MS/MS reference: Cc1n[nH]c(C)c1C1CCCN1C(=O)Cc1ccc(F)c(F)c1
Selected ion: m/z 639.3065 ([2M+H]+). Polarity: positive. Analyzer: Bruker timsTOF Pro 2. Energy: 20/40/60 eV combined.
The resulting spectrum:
Masse 70.0654, Int. 14
Masse 180.0822, Int. 3
Masse 320.1572, Int. 100
